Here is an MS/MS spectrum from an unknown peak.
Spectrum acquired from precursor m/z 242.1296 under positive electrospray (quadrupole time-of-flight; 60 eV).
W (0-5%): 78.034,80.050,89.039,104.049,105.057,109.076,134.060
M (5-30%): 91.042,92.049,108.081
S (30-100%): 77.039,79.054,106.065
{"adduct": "[M+H]+", "neutral_mass": "241.1215", "precursor_ion": "C14H16N3O+", "fragments": "106.065 C7H8N+; 92.049 C6H6N+; 77.039 C6H5+", "formula": "C14H15N3O", "rdbe": "9", "groups": "amide; pyridine", "smiles": "Cc1ccc(NC(=O)c2ccc(C)nc2C)nc1"}
